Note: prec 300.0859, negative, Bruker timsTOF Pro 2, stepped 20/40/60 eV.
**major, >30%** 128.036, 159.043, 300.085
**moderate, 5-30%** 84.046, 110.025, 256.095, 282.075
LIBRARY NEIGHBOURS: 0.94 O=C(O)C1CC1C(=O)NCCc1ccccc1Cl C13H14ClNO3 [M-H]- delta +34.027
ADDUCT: [M-H]-
FORMULA: C14H14F3NO3
GROUPS: carboxylic acid; amide; benzene ring; trifluoromethyl
NAME: 2-({2-[4-(trifluoromethyl)phenyl]ethyl}carbamoyl)cyclopropane-1-carboxylic acid
SMILES: O=C(O)C1CC1C(=O)NCCc1ccc(C(F)(F)F)cc1
